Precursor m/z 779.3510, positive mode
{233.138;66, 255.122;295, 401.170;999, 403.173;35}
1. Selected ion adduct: [2M+Na]+
2. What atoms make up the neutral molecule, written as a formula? C20H22N6O2
3. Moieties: amide; tertiary amine; benzene ring; piperazine
4. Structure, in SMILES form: Cc1cnc(C(=O)N2CCN(C(C)c3nc(-c4ccccc4)no3)CC2)cn1
5. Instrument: Bruker timsTOF Pro 2
6. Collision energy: 40 eV
7. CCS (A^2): 257.0
